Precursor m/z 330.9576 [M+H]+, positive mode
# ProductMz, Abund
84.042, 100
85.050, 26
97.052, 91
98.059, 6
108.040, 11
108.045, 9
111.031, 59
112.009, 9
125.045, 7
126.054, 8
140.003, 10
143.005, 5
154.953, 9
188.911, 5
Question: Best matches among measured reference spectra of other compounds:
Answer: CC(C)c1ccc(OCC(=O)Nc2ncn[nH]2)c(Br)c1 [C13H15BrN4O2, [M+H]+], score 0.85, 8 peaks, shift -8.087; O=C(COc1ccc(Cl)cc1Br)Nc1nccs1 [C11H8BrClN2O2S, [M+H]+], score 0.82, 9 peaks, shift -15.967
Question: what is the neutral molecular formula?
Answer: C10H8BrClN4O2
Question: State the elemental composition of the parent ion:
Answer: C10H9BrClN4O2+
Question: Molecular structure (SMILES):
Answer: N(C(=O)COc1ccc(Cl)cc1Br)c1nnc[nH]1
Question: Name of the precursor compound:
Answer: 2-(2-bromo-4-chlorophenoxy)-N-(4H-1,2,4-triazol-3-yl)acetamide
Question: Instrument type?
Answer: Bruker timsTOF Pro 2
Question: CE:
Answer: 40 eV
Question: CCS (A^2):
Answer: 163.5
